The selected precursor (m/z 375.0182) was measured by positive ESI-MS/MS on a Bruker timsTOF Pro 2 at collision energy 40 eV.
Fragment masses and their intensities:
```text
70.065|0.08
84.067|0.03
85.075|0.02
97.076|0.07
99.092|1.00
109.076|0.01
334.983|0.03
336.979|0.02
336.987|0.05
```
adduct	[M+H]+
formula	C14H16BrFN2O2S
smiles	C#CCCN1CCN(S(=O)(=O)c2ccc(F)cc2Br)CC1
